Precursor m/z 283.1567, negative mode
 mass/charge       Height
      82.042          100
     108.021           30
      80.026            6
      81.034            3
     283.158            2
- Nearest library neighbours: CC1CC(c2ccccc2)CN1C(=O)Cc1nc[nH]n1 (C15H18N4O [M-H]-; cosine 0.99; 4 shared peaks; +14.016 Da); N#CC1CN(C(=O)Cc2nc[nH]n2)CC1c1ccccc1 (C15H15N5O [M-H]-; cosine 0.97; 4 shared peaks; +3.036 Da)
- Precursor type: [M-H]-
- State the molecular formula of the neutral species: C16H20N4O
- Peak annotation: 108.021 C4H2N3O-, 82.042 C3H4N3-, 80.026 C3H2N3-
- What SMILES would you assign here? Cc1ccc(C2CC(C)N(C(=O)Cc3nc[nH]n3)C2)cc1
- Which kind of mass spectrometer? Bruker timsTOF Pro 2
- Energy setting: 40 eV
- Collision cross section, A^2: 173.3
